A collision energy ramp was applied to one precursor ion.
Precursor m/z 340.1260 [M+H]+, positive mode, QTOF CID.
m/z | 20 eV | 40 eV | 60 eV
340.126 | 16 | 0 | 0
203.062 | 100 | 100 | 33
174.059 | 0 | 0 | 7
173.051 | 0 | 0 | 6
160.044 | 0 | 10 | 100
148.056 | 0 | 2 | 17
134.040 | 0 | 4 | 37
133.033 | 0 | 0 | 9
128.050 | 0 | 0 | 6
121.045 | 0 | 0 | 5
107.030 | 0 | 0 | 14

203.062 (C11H8FN2O+) rules the low-energy spectrum, and 160.044 (C9H5FN2+) rules the high-energy one.
1. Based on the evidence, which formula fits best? C19H15F2N3O
2. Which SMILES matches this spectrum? Cc1cc(C(=O)N2CCc3cc(F)ccc32)nn1-c1ccc(F)cc1
